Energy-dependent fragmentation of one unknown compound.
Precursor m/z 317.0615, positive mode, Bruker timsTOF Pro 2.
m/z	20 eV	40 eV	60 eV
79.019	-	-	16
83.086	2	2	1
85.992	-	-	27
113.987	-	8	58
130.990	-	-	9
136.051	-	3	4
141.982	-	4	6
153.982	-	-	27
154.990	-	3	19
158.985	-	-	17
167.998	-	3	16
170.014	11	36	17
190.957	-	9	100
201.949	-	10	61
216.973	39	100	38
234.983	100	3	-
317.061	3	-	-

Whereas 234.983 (C8H8ClO4S+) is the most intense fragment under gentle conditions, 190.957 (C6H4ClO3S+) prevails under harsh ones.
Question: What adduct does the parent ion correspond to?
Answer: [M+H]+
Question: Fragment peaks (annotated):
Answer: 234.983 C8H8ClO4S+, 216.973 C8H6ClO3S+, 201.949 C7H3ClO3S+, 190.957 C6H4ClO3S+, 170.014 C8H7ClO2+, 167.998 C8H5ClO2+, 154.990 C7H4ClO2+, 153.982 C7H3ClO2+
Question: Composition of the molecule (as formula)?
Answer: C14H17ClO4S
Question: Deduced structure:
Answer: O=S(=O)(CC1CCCC1)c1cc2c(cc1Cl)OCCO2
